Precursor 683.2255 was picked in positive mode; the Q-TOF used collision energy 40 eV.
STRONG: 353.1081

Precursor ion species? [2M+Na]+
Which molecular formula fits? C18H16F2N2O2
